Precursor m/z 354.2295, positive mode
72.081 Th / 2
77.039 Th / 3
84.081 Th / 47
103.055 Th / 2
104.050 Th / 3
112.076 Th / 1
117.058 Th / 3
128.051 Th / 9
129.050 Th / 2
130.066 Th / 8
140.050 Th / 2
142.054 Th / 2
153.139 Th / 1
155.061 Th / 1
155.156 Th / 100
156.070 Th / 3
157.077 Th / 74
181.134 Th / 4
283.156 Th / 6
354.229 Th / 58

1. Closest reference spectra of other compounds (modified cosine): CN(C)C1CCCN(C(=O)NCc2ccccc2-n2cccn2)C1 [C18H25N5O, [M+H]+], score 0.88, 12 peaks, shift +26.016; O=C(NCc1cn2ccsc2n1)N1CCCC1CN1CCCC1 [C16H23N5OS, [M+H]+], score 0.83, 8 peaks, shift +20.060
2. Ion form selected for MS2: [M+H]+
3. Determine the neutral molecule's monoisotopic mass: 353.2216
4. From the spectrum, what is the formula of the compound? C20H27N5O
5. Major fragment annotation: 283.156 C16H19N4O+; 181.134 C10H17N2O+; 157.077 C10H9N2+; 155.156 C9H19N2+; 128.051 C9H6N+; 84.081 C5H10N+
6. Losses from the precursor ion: C4H9N (pyrrolidine) to 283.156
7. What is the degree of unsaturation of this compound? 10
8. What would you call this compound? N-[(1-phenyl-1H-pyrazol-4-yl)methyl]-2-[(pyrrolidin-1-yl)methyl]pyrrolidine-1-carboxamide
9. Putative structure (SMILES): O=C(NCc1cnn(-c2ccccc2)c1)N1CCCC1CN1CCCC1
10. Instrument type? Bruker timsTOF Pro 2
11. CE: 20/40/60 eV combined
12. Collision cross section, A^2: 191.2
